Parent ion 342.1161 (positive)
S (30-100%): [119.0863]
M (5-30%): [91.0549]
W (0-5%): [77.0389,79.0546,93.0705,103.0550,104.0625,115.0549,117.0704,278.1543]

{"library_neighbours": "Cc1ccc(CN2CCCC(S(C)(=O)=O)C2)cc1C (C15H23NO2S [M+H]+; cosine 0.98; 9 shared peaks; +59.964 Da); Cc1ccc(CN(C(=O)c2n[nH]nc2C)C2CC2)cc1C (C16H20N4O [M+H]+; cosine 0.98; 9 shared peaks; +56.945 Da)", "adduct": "[M+H]+", "candidate_formulas": "C19H19NO3S (+0.8 ppm), C20H12FN5 (+3.4 ppm), C13H20N5O2PS (+3.8 ppm), C13H22Cl2FN3O2 (+4.4 ppm); 68 CHNOPSFCl formulas within 10 ppm", "formula": "C19H19NO3S", "precursor_ion": "C19H20NO3S+", "fragments": "119.0863 C9H11+, 117.0704 C9H9+, 91.0549 C7H7+", "groups": "sulfone, benzene ring", "smiles": "Cc1ccc(C)c(CS(=O)(=O)Cc2cc(-c3ccccc3)on2)c1", "instrument": "Bruker timsTOF Pro 2", "collision_energy": "20/40/60 eV combined", "ccs": "175.3"}
